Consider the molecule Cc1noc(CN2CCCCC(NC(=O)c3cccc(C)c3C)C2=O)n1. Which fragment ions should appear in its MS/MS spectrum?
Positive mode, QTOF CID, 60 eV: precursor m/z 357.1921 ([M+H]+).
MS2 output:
dominant (>30%) at m/z 105.070 [C8H9+].
intermediate (5-30%) at m/z 133.065 [C9H9O+] 79.054 [C6H7+] 77.039 [C6H5+] 103.055 [C8H7+].
minor (<5%) at m/z 122.024 94.029 [C5H4NO+].
